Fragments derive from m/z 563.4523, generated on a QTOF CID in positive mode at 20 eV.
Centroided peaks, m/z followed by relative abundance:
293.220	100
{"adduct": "[2M+Na]+", "formula": "C15H30N2O2", "fragments": "293.220 C15H30N2NaO2+"}
